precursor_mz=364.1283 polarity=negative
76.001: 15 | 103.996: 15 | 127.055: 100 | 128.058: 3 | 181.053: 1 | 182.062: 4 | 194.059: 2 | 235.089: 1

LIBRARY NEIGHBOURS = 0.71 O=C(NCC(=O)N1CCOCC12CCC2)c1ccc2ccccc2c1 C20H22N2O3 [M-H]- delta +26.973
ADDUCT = [M-H]-
NEUTRAL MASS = 365.1351
FORMULA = C18H18F3N3O2
RDBE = 10
GROUPS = amide, urea, benzene ring, piperazine, trifluoromethyl
SMILES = O=C(NCC(F)(F)F)N1CCN(C(=O)c2cccc3ccccc23)CC1
NAME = 4-(naphthalene-1-carbonyl)-N-(2,2,2-trifluoroethyl)piperazine-1-carboxamide
INSTRUMENT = Bruker timsTOF Pro 2
COLLISION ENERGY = 60 eV
CCS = 188.2
